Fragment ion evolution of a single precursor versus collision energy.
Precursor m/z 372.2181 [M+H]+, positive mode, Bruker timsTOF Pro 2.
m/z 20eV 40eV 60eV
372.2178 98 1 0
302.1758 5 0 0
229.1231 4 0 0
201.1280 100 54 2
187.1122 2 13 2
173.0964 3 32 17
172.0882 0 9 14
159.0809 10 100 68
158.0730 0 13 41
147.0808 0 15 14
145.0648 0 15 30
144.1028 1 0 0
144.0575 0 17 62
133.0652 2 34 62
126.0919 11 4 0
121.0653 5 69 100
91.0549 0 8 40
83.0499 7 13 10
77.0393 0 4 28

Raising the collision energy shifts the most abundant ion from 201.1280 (C14H17O+) to 121.0653 (C8H9O+).
{"formula": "C22H29NO4", "smiles": "COc1ccc(C2(C(=O)N3CCOC4(CCOC4)C3)CC3(CCC3)C2)cc1"}
